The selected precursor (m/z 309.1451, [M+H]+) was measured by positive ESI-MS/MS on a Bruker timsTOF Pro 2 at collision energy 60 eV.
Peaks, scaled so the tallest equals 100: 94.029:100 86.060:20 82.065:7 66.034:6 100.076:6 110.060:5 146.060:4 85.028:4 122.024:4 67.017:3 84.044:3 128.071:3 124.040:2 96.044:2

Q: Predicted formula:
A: C15H20N2O5
Q: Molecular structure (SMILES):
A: C(C)(C)Oc1cccnc1C(=O)N1CCOC(CC(=O)O)C1
Q: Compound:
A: 2-{4-[3-(propan-2-yloxy)pyridine-2-carbonyl]morpholin-2-yl}acetic acid
